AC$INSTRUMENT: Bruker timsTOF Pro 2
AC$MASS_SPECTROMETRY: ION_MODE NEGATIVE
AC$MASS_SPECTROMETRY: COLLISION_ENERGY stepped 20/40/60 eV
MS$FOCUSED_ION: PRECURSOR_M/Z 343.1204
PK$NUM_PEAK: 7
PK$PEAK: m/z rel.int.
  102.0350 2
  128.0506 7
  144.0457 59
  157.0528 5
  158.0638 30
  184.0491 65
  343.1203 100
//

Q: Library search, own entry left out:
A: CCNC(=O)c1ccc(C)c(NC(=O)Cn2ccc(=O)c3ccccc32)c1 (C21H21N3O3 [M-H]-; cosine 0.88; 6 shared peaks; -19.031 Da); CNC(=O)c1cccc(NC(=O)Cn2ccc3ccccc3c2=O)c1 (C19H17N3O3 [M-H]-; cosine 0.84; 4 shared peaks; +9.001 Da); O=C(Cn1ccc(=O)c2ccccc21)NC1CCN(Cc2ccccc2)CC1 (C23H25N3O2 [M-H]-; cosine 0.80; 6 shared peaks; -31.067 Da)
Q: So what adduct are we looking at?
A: [M-H]-
Q: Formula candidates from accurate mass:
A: C20H16N4O2 (+1.0 ppm), C12H17F5N4O2 (+1.5 ppm), C19H20O6 (+4.9 ppm), C13H21FN6S2 (+6.9 ppm); 74 CHNOPSFCl formulas within 10 ppm
Q: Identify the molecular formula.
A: C20H16N4O2
Q: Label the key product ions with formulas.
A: 144.0457 C9H6NO-; 128.0506 C9H6N-
Q: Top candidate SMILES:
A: O=C(Cn1ccc(=O)c2ccccc21)Nc1ccc(-c2cc[nH]n2)cc1
Q: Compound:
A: 2-(4-oxo-1,4-dihydroquinolin-1-yl)-N-[4-(1H-pyrazol-3-yl)phenyl]acetamide
